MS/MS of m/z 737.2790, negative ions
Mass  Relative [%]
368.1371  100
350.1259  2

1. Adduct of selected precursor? [2M-H]-
2. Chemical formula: C18H19N5O4
3. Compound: N-(2,6-dimethylphenyl)-3-(7-hydroxy-1-methyl-2,4-dioxo-1,2,3,4-tetrahydropteridin-6-yl)propanamide
4. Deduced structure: Cc1cccc(C)c1NC(=O)CCc1nc2c(=O)[nH]c(=O)n(C)c2nc1O
5. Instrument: Bruker timsTOF Pro 2
6. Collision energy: stepped 20/40/60 eV
7. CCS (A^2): 259.9
